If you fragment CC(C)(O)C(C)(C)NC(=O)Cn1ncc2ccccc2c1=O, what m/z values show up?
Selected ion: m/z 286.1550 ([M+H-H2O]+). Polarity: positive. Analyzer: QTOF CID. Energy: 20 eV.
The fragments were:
# Intense
159.056 [C9H7N2O+] 187.051 [C10H7N2O2+] 286.155 [C16H20N3O2+]
# Moderate
204.078 [C10H10N3O2+]
# Faint
83.086 [C6H11+] 186.067 [C10H8N3O+]
